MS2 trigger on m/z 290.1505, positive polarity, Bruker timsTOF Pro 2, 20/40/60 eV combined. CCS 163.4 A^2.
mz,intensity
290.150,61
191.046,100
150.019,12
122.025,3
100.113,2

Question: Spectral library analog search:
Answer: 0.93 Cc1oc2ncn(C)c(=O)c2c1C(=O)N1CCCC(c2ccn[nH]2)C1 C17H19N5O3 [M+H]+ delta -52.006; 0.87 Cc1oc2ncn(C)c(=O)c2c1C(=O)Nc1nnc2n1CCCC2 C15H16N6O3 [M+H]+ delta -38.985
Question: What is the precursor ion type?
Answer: [M+H]+
Question: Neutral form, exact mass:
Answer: 289.1426
Question: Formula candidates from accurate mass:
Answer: C15H19N3O3 (+2.0 ppm), C13H21F2N3S (+2.8 ppm), C11H23F3NO2P (+4.7 ppm), C8H16FN9O2 (+7.3 ppm), C15H22ClF2N (+8.1 ppm); 19 CHNOPSFCl formulas within 10 ppm
Question: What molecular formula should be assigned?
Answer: C15H19N3O3
Question: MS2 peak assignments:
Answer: 191.046 C9H7N2O3+
Question: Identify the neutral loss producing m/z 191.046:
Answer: C6H13N
Question: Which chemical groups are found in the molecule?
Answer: amide; furan; pyrimidine
Question: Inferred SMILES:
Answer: Cc1oc2ncn(C)c(=O)c2c1C(=O)N1CCCCCC1
